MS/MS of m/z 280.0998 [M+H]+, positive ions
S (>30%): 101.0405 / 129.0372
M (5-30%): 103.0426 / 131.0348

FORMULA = C14H17NO3S
FRAGMENTS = 131.0348 C8H5NO+; 129.0372 C6H9OS+; 101.0405 C5H9S+
SMILES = O=C(O)c1ccc(CNC(=O)C2CCSCC2)cc1
INSTRUMENT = Bruker timsTOF Pro 2
COLLISION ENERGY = 20 eV
CCS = 168.4
